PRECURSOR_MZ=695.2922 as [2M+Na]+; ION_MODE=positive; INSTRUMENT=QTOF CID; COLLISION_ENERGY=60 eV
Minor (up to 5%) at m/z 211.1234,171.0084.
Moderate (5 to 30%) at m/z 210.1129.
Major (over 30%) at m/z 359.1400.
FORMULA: C17H24N2O3S
SMILES: CCCS(=O)(=O)CC(=O)N1CCN(CC2CC2)c2ccccc21
